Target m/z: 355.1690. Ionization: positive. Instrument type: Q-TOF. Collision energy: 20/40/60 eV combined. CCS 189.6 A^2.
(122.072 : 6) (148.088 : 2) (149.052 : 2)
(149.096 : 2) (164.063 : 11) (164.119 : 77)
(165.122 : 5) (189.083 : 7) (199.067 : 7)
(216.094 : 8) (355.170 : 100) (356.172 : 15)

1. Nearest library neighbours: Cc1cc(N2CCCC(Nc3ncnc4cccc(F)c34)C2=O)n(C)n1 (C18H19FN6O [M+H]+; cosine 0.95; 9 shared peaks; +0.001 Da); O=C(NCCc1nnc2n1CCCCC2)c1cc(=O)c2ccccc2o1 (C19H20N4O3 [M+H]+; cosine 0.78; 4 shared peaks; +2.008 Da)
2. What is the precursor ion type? [M+H]+
3. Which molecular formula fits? C18H19FN6O
4. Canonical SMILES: c1(F)cccc2c(NC3CCCN(c4cc(C)nn4C)C3=O)ncnc12
